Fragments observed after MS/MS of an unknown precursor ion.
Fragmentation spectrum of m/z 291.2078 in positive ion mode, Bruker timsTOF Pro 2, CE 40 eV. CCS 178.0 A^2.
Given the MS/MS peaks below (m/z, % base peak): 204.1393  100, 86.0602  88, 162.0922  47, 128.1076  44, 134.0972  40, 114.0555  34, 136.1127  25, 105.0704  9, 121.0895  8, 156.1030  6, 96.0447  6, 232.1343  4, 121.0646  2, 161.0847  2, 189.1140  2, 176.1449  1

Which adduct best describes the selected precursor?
[M+H]+
Formula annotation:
C17H26N2O2
Report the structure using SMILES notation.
c1(N(C)C(=O)CCCC(=O)NC(C)C)cc(C)cc(C)c1
